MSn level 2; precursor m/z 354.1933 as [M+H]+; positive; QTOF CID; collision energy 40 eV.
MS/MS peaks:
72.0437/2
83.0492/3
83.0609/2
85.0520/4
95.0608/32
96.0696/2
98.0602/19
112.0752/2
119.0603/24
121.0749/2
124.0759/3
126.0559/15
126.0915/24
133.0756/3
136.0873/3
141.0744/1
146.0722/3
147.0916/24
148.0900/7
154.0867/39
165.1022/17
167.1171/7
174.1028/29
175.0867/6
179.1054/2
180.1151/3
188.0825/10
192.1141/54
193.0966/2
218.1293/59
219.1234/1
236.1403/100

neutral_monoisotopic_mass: 353.1852
Calculated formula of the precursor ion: C19H24N5O2+
Main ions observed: 236.1403 C12H18N3O2+, 218.1293 C12H16N3O+, 192.1141 C10H14N3O+, 154.0867 C8H12NO2+, 95.0608 C5H7N2+
Give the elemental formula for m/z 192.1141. C10H14N3O+
Interpret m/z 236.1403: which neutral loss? C7H6N2
Write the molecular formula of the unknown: C19H23N5O2
Calculate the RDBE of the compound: 11
What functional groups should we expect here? amide; benzene ring; imidazole; pyrazole
Molecular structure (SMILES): Cn1nccc1C1OCCCC1C(=O)NCCn1cnc2ccccc21
